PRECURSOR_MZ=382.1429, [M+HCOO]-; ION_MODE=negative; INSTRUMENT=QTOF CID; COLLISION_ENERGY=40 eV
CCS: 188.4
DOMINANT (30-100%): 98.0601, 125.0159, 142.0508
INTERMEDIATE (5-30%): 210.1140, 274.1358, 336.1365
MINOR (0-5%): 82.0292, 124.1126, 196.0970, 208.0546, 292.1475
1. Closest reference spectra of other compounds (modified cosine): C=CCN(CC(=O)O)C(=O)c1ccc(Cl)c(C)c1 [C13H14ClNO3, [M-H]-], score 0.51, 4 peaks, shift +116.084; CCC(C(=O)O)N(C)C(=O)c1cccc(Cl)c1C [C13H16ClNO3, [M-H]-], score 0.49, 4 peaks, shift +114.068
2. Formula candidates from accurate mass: C18H24ClNO3 (+0.7 ppm), C12H24F4NO3P (+5.1 ppm), C9H17F2N9O3 (+7.3 ppm), C12H22F2N5O2P (-9.6 ppm); 49 CHNOPSFCl formulas within 10 ppm
3. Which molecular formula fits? C18H24ClNO3
4. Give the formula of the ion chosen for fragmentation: C19H25ClNO5-
5. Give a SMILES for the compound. CC(C)C(C)(Cc1ccc(Cl)cc1)NC(=O)CC1COC(=O)C1
